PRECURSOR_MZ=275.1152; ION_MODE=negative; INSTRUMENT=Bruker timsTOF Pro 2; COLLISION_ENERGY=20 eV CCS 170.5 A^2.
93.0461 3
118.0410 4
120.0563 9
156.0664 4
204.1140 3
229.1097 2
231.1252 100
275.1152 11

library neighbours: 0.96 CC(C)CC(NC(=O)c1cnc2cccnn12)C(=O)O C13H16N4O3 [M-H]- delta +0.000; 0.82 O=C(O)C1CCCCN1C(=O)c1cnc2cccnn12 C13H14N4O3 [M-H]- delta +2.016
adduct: [M-H]-
formula: C13H16N4O3
neutral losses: CO2 (carbon dioxide) to 231.1252
groups: carboxylic acid, amide, imidazole
smiles: CCCCC(NC(=O)c1cnc2cccnn12)C(=O)O
